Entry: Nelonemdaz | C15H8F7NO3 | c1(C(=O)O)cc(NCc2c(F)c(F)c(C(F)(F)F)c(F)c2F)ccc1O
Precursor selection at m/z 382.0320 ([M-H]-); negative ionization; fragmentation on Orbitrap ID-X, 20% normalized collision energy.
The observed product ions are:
106.029	13	C6H4NO-
150.019	43	C7H4NO3-
151.027	59	C7H5NO3-
164.035	16	C8H6NO3-
231.004	100	C8H2F7-
318.035	2	C14H6F6NO-
344.014	2	C15H4F6NO2-
382.031	79	C15H7F7NO3-
